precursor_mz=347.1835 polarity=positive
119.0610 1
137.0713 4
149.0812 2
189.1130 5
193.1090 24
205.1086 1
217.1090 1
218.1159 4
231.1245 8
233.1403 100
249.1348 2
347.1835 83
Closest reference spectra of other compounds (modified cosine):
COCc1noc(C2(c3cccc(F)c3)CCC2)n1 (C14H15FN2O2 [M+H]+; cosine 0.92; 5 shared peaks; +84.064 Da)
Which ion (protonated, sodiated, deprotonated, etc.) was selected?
[M+H]+
Formula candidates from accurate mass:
C13H23FN6O4 (-0.7 ppm), C21H27FOS (-1.3 ppm), C24H26S (+2.0 ppm), C16H22N6O3 (+2.6 ppm), C11H20F2N10O (-7.9 ppm); 49 CHNOPSFCl formulas within 10 ppm
Based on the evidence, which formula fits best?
C16H22N6O3
Identify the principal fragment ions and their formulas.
233.1403 C12H17N4O+, 231.1245 C12H15N4O+, 193.1090 C9H13N4O+, 189.1130 C10H13N4+, 137.0713 C7H9N2O+
Ring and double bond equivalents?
9
Structure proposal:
Cn1cc(OC2CN(c3cc(N4CCOCC4)ncn3)CC2O)cn1
Instrument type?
Bruker timsTOF Pro 2
CE:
stepped 20/40/60 eV
CCS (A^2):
189.5
